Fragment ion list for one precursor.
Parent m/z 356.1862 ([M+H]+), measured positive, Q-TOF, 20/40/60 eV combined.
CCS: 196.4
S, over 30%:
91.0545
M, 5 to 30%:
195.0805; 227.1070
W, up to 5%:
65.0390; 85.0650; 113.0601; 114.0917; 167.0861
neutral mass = 355.1784
precursor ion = C21H26NO4+
fragments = 227.1070 C15H15O2+, 195.0805 C14H11O+, 91.0545 C7H7+
diagnostic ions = 91.0545 = benzyl/tropylium
formula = C21H25NO4
rdbe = 10
groups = amide, methoxy, benzene ring
smiles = COc1cc(CNC(=O)C2CCOCC2)ccc1OCc1ccccc1
name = N-{[4-(benzyloxy)-3-methoxyphenyl]methyl}oxane-4-carboxamide
